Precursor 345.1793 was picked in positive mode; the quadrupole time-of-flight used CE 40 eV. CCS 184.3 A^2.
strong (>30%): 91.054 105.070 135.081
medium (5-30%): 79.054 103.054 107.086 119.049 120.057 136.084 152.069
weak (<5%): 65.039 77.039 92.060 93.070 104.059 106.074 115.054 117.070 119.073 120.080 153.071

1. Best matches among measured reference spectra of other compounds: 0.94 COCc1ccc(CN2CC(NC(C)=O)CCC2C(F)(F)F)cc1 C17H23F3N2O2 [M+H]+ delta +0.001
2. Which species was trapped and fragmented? [M+H]+
3. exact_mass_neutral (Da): 344.1712
4. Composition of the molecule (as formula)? C17H23F3N2O2
5. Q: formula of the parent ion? C17H24F3N2O2+
6. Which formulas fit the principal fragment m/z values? 135.081 C9H11O+; 105.070 C8H9+; 91.054 C7H7+
7. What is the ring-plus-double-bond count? 6
8. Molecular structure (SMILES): c1cc(CNC2CCC(C(F)(F)F)N(C(C)=O)C2)ccc1COC
